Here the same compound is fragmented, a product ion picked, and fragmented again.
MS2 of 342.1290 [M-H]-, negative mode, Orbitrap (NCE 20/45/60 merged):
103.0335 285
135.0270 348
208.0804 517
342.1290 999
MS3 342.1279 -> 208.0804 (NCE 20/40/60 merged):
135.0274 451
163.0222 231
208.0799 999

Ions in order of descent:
C18H20N3O2S- -(C7H6N2O)-> C11H14NOS-
Formula	C18H21N3O2S
Smiles	CN(C)C(=O)c1cc2c(s1)CCC(C(=O)NCc1ccncc1)C2
Name	N2,N2-DIMETHYL-N5-[(PYRIDIN-4-YL)METHYL]-4,5,6,7-TETRAHYDRO-1-BENZOTHIOPHENE-2,5-DICARBOXAMIDE
